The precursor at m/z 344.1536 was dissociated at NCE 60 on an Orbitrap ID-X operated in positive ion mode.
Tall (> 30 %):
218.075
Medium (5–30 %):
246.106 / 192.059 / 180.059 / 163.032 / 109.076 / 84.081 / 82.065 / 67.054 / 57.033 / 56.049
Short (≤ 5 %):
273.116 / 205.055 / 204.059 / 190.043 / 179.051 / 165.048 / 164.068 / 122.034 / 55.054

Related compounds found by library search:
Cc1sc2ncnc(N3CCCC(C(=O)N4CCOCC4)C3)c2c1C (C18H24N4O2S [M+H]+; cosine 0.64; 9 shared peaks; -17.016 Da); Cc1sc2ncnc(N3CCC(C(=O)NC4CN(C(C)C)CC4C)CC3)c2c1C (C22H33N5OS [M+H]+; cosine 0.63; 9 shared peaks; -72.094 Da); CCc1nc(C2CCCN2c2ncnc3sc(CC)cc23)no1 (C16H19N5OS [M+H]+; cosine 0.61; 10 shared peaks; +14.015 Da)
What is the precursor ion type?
[M+H]+
Candidate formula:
C17H21N5OS
Elemental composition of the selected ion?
C17H22N5OS+
Unsaturation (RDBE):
10
Moieties:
piperidine; thiophene; pyrimidine
What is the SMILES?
CCc1nc(C2CCCCN2c2ncnc3sc(C)c(C)c23)no1
